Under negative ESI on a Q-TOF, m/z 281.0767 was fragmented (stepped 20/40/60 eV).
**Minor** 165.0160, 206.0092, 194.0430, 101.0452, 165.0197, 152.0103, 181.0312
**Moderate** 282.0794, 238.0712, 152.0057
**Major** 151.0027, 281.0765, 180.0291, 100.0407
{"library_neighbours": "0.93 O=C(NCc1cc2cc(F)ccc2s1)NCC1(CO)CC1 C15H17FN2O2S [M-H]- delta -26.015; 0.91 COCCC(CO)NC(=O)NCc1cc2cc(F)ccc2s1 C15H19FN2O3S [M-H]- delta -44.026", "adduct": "[M-H]-", "formula": "C13H15FN2O2S", "fragments": "206.0092 C10H5FNOS-; 180.0291 C9H7FNS-; 151.0027 C8H4FS-; 100.0407 C4H6NO2-", "groups": "alcohol; urea; benzene ring; thiophene; aryl fluoride", "smiles": "CC(O)CNC(=O)NCc1cc2cc(F)ccc2s1", "name": "1-[(5-fluoro-1-benzothiophen-2-yl)methyl]-3-[(2R)-2-hydroxypropyl]urea"}
